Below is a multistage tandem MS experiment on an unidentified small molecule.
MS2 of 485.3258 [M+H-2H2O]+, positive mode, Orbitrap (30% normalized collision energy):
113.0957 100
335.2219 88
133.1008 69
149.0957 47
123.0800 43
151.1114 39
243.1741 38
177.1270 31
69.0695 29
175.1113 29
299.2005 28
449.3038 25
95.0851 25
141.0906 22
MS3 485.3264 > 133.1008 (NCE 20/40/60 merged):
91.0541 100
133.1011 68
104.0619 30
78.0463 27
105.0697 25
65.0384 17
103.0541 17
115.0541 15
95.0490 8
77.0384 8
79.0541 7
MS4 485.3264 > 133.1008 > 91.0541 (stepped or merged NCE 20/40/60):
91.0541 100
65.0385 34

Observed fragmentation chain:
C30H45O5+ -(C20H32O5)-> C10H13+ -(C3H6)-> C7H7+
formula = C30H48O7
class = Steroids and steroid derivatives
np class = Terpenoids > Triterpenoids > Cucurbitane triterpenoids
smiles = CC(C)(O)CCC(=O)C(C)(O)C1C(O)CC2(C)C3CC=C4C(CC(O)C(O)C4(C)C)C3(C)C(=O)CC12C
name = Cucurbitacin IIb
reported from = Hemsleya pengxianensis, Hemsleya macrosperma, Hemsleya graciliflora, Hemsleya dolichocarpa, among others
